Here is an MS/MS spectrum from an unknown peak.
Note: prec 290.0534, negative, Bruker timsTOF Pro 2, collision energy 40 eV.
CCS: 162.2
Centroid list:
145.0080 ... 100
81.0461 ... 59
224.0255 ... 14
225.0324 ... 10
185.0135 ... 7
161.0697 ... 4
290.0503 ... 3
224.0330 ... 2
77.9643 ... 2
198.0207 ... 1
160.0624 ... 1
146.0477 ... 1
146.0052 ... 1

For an [M-H]- ion, the uncharged species has mass 290.0534 + 1.0073 = 291.0607 Da.
For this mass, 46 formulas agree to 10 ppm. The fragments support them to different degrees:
C9H11F2N5O2S +1.8 ppm, 100%
C7H13F3N3O4P +3.8 ppm, 99%
C9H14N3O6P -4.6 ppm, 99%
Tie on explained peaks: C9H11F2N5O2S vs C9H14N3O6P. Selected C9H11F2N5O2S at +1.8 ppm, RDBE 6.
Going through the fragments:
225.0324 C7H7N5O2S-, loss of C2H3F2
224.0255 C7H6N5O2S-, loss of C2H4F2
145.0080 C4H5N2O2S-, loss of C5H5F2N3
81.0461 C4H5N2-, loss of C5H5F2N3O2S
Rough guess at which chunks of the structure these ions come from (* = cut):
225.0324 *n1ccc(NS(=O)(=O)c2cnn(C)c2)n1
224.0255 *n1ccc(NS(=O)(=O)c2cnn(C)c2)n1
145.0080 *S(=O)(=O)c1cnn(C)c1
81.0461 *c1cnn(C)c1
With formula C9H11F2N5O2S, the structure that explains the spectrum is Cn1cc(S(=O)(=O)Nc2ccn(CC(F)F)n2)cn1.
